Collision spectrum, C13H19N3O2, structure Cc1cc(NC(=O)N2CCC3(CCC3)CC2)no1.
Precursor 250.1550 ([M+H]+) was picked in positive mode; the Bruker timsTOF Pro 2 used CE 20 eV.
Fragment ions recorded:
m/z, height
67.054, 2
81.069, 2
109.101, 9
125.035, 27
126.128, 47
142.061, 3
152.107, 70
154.062, 3
208.144, 6
250.155, 100
